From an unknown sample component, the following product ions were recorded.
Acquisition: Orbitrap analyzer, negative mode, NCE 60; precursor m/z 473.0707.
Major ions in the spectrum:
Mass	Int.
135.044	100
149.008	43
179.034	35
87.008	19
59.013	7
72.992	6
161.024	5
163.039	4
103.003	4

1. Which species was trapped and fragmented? [M-H]-
2. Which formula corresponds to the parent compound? C22H18O12
3. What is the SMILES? O=C(C=Cc1ccc(O)c(O)c1)OC(C(=O)O)C(OC(=O)C=Cc1ccc(O)c(O)c1)C(=O)O
4. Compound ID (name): Chicoric acid
5. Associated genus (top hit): Echinacea
